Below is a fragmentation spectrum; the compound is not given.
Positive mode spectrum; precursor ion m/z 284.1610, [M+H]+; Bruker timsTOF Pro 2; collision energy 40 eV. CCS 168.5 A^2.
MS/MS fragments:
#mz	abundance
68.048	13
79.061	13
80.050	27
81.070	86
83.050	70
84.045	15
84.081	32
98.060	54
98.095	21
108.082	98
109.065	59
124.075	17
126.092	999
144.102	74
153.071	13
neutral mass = 283.1532
precursor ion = C13H22N3O4+
fragments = 126.092 C7H12NO+, 108.082 C7H10N+, 81.070 C6H9+
diagnostic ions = 84.081 = tetrahydropyridinium (piperidine type)
formula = C13H21N3O4
rdbe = 5
groups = carboxylic acid, amide, urea, piperidine
smiles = NC(=O)C1CC(NC(=O)N2CCCC(CC(=O)O)C2)C1
